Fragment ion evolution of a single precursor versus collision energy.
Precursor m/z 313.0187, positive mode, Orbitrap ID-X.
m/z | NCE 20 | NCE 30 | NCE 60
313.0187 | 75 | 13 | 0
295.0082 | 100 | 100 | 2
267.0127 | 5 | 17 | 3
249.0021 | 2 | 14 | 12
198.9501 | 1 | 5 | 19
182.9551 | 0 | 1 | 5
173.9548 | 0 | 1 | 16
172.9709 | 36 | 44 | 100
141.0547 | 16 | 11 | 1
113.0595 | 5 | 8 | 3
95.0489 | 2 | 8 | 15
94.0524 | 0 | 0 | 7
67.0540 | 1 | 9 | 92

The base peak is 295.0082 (C12H12BrN2O2+) when the collision energy is low and 172.9709 (C5H6BrN2+) when it is high.
Which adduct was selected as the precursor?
[M+H]+
What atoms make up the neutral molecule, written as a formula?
C12H13BrN2O3
In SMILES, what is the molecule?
O=C(O)C1CCC(C(=O)Nc2ccc(Br)cn2)C1
